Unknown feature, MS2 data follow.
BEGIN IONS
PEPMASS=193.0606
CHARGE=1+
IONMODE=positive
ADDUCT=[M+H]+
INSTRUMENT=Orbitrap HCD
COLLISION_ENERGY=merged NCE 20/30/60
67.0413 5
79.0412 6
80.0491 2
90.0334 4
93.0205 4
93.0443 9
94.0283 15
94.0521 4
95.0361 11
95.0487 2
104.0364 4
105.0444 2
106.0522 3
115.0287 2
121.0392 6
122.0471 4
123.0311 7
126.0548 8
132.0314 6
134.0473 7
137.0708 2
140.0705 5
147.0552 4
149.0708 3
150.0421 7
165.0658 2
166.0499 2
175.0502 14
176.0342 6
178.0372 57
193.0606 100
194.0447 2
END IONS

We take [M+H]+, so the intact neutral weighs 193.0606 - 1.0073 = 192.0533 Da.
Candidate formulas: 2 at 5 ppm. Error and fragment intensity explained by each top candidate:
C7H10F2N2S +0.2 ppm, 44%
C9H8N2O3 -0.9 ppm, 97%
Peak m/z 175.0502 is consistent with C9H7N2O2+, a subformula of C9H8N2O3 but not of C7H10F2N2S.
best_formula=C9H8N2O3 ppm_error=-0.9 rdbe=7
Consistent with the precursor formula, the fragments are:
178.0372 C8H6N2O3+, loss of a methyl radical (CH3)
176.0342 C9H6NO3+, loss of ammonia (H3N)
175.0502 C9H7N2O2+, loss of water (H2O)
150.0421 C7H6N2O2+, loss of C2H3O
147.0552 C8H7N2O+, loss of formic acid (or H2O + CO) (CH2O2)
134.0473 C7H6N2O+, loss of C2H3O2
132.0314 C7H4N2O+, loss of C2H5O2
Candidate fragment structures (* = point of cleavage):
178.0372 *Oc1cccc2c(C(=O)O)cnn12
175.0502 *C(=O)c1cnn2c(OC)cccc12
147.0552 *c1cnn2c(OC)cccc12
134.0473 *Oc1cccc2c(*)cnn12
Compound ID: 7-Methoxypyrazolo[1,5-a]pyridine-3-carboxylic acid; molecular formula C9H8N2O3; SMILES c1nn2c(OC)cccc2c1C(=O)O
